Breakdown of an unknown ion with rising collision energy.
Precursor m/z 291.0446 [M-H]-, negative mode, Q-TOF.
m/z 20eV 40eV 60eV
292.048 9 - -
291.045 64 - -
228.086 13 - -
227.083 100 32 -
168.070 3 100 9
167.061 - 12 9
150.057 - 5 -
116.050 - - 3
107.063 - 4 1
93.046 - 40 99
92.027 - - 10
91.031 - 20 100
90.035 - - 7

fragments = 93.046 C5H5N2-, 92.027 C6H4O-, 91.031 C5H3N2-
formula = C13H12N2O4S
smiles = COC(=O)c1cccc(S(=O)(=O)Nc2ccccn2)c1
